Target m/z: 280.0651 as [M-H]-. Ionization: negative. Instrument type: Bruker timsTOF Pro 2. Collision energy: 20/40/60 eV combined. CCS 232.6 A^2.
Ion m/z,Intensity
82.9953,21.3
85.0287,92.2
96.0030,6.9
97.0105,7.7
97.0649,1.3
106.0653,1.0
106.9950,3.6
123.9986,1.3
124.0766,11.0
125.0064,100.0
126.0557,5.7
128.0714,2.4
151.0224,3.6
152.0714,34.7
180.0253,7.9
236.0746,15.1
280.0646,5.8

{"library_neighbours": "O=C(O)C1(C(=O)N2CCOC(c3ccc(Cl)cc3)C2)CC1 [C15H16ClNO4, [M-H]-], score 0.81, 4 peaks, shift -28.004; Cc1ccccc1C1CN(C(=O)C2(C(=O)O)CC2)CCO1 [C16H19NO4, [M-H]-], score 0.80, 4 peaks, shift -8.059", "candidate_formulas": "C13H15NO4S (+0.7 ppm), C15H17Cl2N (-5.1 ppm), C9H14F2N3O3P (-6.1 ppm); 31 CHNOPSFCl formulas within 10 ppm", "formula": "C13H15NO4S", "fragments": "236.0746 C12H14NO2S-; 180.0253 C9H8O2S-; 152.0714 C8H10NO2-; 125.0064 C6H5OS-; 124.0766 C7H10NO-; 97.0105 C5H5S-; 85.0287 C4H5O2-; 82.9953 C4H3S-", "groups": "carboxylic acid; amide; morpholine; thiophene", "smiles": "O=C(O)C1(C(=O)N2CCOC(c3cccs3)C2)CC1", "name": "1-[2-(thiophen-2-yl)morpholine-4-carbonyl]cyclopropane-1-carboxylic acid"}
